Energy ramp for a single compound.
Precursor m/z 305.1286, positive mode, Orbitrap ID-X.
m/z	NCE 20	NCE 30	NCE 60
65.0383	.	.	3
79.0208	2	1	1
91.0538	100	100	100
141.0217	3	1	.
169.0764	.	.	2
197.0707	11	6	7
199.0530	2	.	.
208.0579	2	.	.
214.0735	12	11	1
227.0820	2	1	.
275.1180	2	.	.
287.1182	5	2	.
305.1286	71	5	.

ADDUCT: [M+H]+
FORMULA: C19H16N2O2
CLASS: Organoheterocyclic compounds > Benzopyrazoles > Indazoles
SMILES: OCc1ccc(-c2nn(Cc3ccccc3)c3ccccc23)o1
NAME: yc-1
